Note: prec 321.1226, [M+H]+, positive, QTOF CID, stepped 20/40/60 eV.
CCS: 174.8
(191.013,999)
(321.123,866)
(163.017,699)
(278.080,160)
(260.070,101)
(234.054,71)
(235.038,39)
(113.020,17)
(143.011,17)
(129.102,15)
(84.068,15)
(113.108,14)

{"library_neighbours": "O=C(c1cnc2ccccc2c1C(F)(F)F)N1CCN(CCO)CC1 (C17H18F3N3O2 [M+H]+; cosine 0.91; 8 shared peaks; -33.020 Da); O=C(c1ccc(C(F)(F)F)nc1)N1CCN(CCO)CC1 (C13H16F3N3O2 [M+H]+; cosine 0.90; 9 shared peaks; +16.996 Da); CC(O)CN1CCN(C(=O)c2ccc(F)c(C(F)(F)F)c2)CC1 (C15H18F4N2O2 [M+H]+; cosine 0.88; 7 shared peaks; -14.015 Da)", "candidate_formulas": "C14H16F4N2O2 (+1.7 ppm), C19H16N2O3 (-2.4 ppm), C12H21N2O6P (+5.0 ppm), C8H22Cl2N6O3 (+7.1 ppm); 57 CHNOPSFCl formulas within 10 ppm", "formula": "C14H16F4N2O2", "fragments": "278.080 C12H12F4NO2+, 260.070 C12H10F4NO+, 234.054 C10H8F4NO+", "smiles": "O=C(c1ccc(F)c(C(F)(F)F)c1)N1CCN(CCO)CC1", "name": "2-{4-[4-fluoro-3-(trifluoromethyl)benzoyl]piperazin-1-yl}ethan-1-ol"}
